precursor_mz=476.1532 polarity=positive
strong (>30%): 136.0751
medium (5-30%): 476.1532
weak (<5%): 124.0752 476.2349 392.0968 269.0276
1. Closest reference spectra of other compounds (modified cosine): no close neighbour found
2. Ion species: [M+H]+
3. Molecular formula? C23H30BrN3O3
4. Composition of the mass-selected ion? C23H31BrN3O3+
5. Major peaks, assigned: 136.0751 C8H10NO+; 124.0752 C7H10NO+
6. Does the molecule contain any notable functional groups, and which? amide; aniline nitrogen; benzene ring; pyridine; aryl bromide
7. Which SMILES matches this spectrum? CCN(c1cc(Br)cc(C(=O)NCc2c(C)cc(C)[nH]c2=O)c1C)C1CCOCC1
8. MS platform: Orbitrap ID-X
9. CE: NCE 20%
